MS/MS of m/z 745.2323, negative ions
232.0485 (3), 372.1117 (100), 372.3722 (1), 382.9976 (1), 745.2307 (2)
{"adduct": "[2M-H]-", "formula": "C19H20ClN3O3", "instrument": "Bruker timsTOF Pro 2", "collision_energy": "20 eV", "ccs": "277.4"}
